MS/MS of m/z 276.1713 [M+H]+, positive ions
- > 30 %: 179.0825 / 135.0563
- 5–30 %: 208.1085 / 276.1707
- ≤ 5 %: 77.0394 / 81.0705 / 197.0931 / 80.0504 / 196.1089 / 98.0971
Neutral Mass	275.1634
Candidate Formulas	C15H21N3O2 (+2.3 ppm), C13H26NO3P (-3.7 ppm), C14H26ClNO2 (-4.3 ppm), C10H21F4N3O (+7.1 ppm), C12H25N3O2S (-9.9 ppm); 9 CHNOPSFCl formulas within 10 ppm
Formula	C15H21N3O2
Fragments	208.1085 C10H14N3O2+, 179.0825 C9H11N2O2+, 135.0563 C7H7N2O+
Neutral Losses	C5H8 (isoprene (C5H8)) to 208.1085
Smiles	CC1=CCCN(C(=O)c2n[nH]c3c2CC(C)OC3C)C1
Name	rac-1-[(5R,7S)-5,7-dimethyl-1H,4H,5H,7H-pyrano[3,4-c]pyrazole-3-carbonyl]-5-methyl-1,2,3,6-tetrahydropyridine
Instrument	Bruker timsTOF Pro 2
Collision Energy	stepped 20/40/60 eV
Ccs	165.2
